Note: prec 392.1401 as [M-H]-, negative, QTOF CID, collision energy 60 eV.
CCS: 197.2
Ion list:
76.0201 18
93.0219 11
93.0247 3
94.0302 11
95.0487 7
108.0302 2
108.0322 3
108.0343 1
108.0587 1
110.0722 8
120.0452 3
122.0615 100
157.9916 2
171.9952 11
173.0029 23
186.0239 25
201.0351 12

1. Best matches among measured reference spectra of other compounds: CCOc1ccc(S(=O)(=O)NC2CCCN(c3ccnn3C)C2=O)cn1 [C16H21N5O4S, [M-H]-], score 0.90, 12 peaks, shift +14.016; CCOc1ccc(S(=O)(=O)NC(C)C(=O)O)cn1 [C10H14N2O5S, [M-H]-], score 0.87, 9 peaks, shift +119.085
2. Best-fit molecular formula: C17H23N5O4S
3. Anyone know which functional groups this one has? lactam, sulfonamide, pyridine, pyrazole
4. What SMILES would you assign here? C1CC(NS(=O)(=O)c2ccc(OCC)nc2)C(=O)N(c2cc(C)nn2C)C1
